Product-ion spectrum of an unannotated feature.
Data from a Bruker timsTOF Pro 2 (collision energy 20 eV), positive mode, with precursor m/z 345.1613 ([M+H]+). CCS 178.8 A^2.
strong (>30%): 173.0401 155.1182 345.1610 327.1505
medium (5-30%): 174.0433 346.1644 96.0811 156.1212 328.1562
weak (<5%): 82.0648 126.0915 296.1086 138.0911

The [M+H]+ assignment implies a neutral mass of 345.1613 - 1.0073 = 344.1540 Da.
60 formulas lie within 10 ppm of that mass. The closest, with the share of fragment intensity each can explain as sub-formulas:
C10H23F2N6O3P +0.8 ppm, 90%
C19H21FN2O3 +1.2 ppm, 89%
C12H29N2O5PS +1.6 ppm, 90%
Coverage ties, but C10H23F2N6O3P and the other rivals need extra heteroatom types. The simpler C19H21FN2O3 is right (+1.2 ppm; RDBE 10).
My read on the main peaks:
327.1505 C19H20FN2O2+, loss of water (H2O)
173.0401 C11H6FO+, loss of C8H16N2O2
155.1182 C8H15N2O+, loss of C11H7FO2
96.0811 C6H10N+, loss of C13H12FNO3
82.0648 C5H8N+, loss of C14H14FNO3
Cleavage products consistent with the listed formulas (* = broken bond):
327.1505 *C1(CC(=O)NC)CCCN(C(=O)c2ccc(F)c3ccccc23)C1
173.0401 *C(=O)c1ccc(F)c2ccccc12
155.1182 *N1CCCC(*)(CC(=O)NC)C1
Spectrum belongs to 2-[1-(4-fluoronaphthalene-1-carbonyl)-3-hydroxypiperidin-3-yl]-N-methylacetamide (C19H21FN2O3); structure given as c1cc(C(=O)N2CCCC(O)(CC(=O)NC)C2)c2ccccc2c1F.
